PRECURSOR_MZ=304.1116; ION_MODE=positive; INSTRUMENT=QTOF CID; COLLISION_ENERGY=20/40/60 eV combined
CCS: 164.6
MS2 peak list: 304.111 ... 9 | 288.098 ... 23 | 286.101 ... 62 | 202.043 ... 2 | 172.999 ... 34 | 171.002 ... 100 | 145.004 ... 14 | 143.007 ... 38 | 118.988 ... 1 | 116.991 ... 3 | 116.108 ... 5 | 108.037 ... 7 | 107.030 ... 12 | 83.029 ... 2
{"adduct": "[M+H]+", "neutral_mass": "303.1037", "precursor_ion": "C14H20ClFNO3+", "fragments": "286.101 C14H18ClFNO2+; 171.002 C8H5ClFO+; 143.007 C7H5ClF+", "formula": "C14H19ClFNO3", "groups": "amide, alcohol, benzene ring, aryl fluoride, aryl chloride", "name": "2-chloro-4-fluoro-N-[3-hydroxy-2-(hydroxymethyl)-2-methylpropyl]-N,5-dimethylbenzamide", "smiles": "Cc1cc(C(=O)N(C)CC(C)(CO)CO)c(Cl)cc1F"}
